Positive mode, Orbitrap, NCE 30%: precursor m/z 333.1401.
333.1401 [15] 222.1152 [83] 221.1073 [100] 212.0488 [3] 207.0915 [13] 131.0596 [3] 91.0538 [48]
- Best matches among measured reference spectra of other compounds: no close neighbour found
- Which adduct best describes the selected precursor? [M+H]+
- Elemental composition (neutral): C21H17FN2O
- Identify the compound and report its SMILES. Fc1ccc(OCc2nc3ccccc3n2Cc2ccccc2)cc1
- Name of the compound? 1-benzyl-2-[(4-fluorophenoxy)methyl]-1H-benzimidazole
